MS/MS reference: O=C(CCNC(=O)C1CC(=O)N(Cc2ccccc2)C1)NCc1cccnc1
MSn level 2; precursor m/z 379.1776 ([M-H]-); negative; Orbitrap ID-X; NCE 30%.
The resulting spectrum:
strong (>30%): 98.025 161.072 217.098
medium (5-30%): 149.072 178.098 260.104 379.176
